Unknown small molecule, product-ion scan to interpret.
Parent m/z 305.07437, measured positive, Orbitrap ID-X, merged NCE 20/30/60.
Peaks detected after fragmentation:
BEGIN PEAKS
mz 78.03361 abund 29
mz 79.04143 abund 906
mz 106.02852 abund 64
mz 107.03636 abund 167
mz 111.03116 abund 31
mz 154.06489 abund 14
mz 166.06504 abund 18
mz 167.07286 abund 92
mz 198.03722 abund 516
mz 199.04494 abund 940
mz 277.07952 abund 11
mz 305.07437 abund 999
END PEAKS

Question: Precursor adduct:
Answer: [M+H]+
Question: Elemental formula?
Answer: C18H12N2OS
Question: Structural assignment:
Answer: O=C(c1ccncc1)N1c2ccccc2Sc2ccccc21
